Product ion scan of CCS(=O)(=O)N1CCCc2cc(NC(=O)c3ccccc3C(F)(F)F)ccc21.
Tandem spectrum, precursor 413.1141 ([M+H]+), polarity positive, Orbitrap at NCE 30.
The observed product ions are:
m/z          abundance
=========================
319.105      1.000
173.021      0.290
300.107      0.056
279.093      0.041
320.110      0.040
299.099      0.036
168.964      0.031
393.107      0.026
148.075      0.020
